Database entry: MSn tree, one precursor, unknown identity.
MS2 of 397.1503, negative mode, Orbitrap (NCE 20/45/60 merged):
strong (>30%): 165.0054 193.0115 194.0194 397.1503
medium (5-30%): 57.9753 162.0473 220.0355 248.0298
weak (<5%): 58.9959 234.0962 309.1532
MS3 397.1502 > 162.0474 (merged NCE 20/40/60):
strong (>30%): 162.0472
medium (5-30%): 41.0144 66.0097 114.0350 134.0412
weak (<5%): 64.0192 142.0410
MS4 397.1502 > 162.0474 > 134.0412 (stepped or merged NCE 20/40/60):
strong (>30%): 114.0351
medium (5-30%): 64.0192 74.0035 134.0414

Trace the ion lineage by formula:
C21H22FN4OS- -(C13H17NOS)-> C8H5FN3- -(N2)-> C8H5FN-
Adduct: [M-H]-
Formula: C21H23FN4OS
Smiles: CC(CCc1ccccc1)NC(=O)C(C)Sc1n[nH]c(-c2ccccc2F)n1
